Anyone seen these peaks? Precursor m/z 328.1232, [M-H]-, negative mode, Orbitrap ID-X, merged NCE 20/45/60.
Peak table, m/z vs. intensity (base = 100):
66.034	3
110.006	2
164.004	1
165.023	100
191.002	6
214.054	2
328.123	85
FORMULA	C16H19N5OS
SMILES	CC(C)CC(C(=O)Nc1n[nH]c(-c2cccs2)n1)n1cccc1
